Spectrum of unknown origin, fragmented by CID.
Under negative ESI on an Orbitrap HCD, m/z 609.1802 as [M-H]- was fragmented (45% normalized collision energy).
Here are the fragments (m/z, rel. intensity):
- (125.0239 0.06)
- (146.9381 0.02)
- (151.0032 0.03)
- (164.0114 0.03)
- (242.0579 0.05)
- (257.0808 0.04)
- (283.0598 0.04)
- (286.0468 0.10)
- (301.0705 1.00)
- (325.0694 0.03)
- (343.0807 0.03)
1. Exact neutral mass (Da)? 610.1898
2. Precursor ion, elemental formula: C28H33O15-
3. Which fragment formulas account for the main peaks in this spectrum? 301.0705 C16H13O6-, 286.0468 C15H10O6-, 257.0808 C15H13O4-, 242.0579 C14H10O4-, 125.0239 C6H5O3-
4. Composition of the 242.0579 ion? C14H10O4-
5. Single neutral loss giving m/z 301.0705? C12H20O9
6. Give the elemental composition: C28H34O15
7. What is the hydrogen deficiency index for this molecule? 12
8. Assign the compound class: Flavonoids / Flavonoid glycosides
9. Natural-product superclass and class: Shikimates and Phenylpropanoids; Flavonoids
10. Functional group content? ketone, phenol, alcohol, methoxy, glycoside, benzene ring
11. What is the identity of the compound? Neohesperidin
12. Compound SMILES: COc1ccc(C2CC(=O)c3c(O)cc(OC4OC(CO)C(O)C(O)C4OC4OC(C)C(O)C(O)C4O)cc3O2)cc1O
13. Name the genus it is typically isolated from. Citrus
